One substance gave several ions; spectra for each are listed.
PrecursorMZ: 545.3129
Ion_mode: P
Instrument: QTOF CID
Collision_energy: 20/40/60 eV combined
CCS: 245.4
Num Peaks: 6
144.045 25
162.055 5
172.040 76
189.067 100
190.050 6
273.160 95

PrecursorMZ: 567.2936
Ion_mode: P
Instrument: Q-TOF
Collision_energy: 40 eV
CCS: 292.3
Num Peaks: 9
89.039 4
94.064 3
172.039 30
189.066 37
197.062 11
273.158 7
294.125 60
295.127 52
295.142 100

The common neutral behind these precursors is 272.1528 from 545.3129 as [2M+H]+, 272.1522 from 567.2936 as [2M+Na]+.
- Formula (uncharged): C16H20N2O2
- What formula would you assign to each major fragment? from the [2M+Na]+ precursor, 295.142 C16H20N2NaO2+, 189.066 C10H9N2O2+, 172.039 C10H6NO2+
- Putative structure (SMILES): CCC(C)(CC)NC(=O)c1cc2ccccc2c(=O)[nH]1
- What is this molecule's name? N-(3-methylpentan-3-yl)-1-oxo-1,2-dihydroisoquinoline-3-carboxamide
